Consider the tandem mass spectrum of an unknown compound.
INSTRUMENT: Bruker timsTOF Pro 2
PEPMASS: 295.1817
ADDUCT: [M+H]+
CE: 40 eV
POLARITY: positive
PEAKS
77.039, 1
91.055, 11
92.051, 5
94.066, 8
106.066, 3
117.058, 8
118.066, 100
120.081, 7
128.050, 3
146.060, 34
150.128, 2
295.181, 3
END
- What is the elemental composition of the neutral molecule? C19H22N2O
- Resolved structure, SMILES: CCCCc1ccc(NC(=O)C2CC2c2cccnc2)cc1
